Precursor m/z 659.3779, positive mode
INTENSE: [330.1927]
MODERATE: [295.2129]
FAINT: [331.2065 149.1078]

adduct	[2M+H]+
formula	C17H23N5O2
fragments	330.1927 C17H24N5O2+
smiles	Cn1c(C2CC2)nc2c1CCN(Cc1cc(=O)n(C)c(=O)n1C)C2
instrument	Bruker timsTOF Pro 2
collision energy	40 eV
ccs	237.5
